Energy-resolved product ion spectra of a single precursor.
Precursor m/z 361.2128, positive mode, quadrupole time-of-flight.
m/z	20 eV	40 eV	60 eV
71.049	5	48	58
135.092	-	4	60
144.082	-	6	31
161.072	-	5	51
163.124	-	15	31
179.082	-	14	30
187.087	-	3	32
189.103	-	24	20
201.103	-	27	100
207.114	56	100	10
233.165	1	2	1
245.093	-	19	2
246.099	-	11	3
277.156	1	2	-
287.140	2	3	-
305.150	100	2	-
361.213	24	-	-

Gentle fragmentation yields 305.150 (C16H21N2O4+) as the main ion, while stronger fragmentation makes 201.103 (C12H13N2O+) the main ion.
Q: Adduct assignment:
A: [M+H]+
Q: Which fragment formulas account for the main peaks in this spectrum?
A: 305.150 C16H21N2O4+, 246.099 C13H14N2O3+, 245.093 C13H13N2O3+, 207.114 C11H15N2O2+, 201.103 C12H13N2O+, 189.103 C11H13N2O+, 187.087 C11H11N2O+, 163.124 C10H15N2+
Q: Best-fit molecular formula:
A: C20H28N2O4
Q: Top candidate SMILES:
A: Cc1ccc(NC(=O)OC(C)(C)C)c2c1N(C(=O)C1CCCO1)CCC2
